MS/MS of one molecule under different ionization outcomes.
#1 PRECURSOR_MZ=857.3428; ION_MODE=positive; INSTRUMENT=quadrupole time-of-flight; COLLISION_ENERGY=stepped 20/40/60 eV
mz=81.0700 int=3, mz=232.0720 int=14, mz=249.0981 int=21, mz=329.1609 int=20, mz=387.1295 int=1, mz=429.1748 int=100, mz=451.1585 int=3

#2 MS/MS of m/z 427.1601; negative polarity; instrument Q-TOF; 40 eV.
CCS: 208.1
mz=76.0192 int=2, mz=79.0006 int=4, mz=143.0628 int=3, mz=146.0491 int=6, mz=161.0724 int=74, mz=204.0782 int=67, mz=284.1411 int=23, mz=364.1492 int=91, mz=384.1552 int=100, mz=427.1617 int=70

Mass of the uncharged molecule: 428.1678 from 857.3428 as [2M+H]+; 428.1674 from 427.1601 as [M-H]-.
Based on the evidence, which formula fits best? C19H23F3N4O4
Fragmentation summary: from the [M-H]- precursor, 204.0782 C10H10N3O2-; 79.0006 C2HF2O-
Structure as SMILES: CCCn1c(=O)[nH]c(=O)c2cc(C(=O)NC3CCCC(OCC(F)(F)F)C3)cnc21
